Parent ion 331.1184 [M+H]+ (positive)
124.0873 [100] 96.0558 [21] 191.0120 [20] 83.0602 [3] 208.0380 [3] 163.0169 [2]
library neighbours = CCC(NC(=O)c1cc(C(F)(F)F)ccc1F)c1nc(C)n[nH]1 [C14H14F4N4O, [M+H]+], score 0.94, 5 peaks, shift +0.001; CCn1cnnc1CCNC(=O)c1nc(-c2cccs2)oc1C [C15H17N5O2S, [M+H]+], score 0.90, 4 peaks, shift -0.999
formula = C14H14F4N4O
smiles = CCC(NC(=O)c1cccc(C(F)(F)F)c1F)c1nc(C)n[nH]1
instrument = Bruker timsTOF Pro 2
collision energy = 40 eV
ccs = 175.1
